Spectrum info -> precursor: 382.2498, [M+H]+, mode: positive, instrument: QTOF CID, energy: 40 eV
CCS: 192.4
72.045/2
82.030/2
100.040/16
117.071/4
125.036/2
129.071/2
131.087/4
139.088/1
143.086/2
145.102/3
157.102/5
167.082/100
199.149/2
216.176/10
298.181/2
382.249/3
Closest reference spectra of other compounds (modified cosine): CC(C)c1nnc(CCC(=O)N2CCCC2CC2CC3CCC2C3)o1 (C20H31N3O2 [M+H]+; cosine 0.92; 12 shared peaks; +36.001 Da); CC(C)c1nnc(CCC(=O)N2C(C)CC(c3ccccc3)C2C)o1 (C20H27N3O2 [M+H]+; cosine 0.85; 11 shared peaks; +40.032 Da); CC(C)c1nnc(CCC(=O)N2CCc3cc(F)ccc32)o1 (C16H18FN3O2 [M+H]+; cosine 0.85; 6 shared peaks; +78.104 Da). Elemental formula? C23H31N3O2. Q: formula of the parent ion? C23H32N3O2+. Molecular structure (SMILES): C1CCC2(CCCN(C(=O)CCc3nnc(C(C)C)o3)C2)c2ccccc2C1.
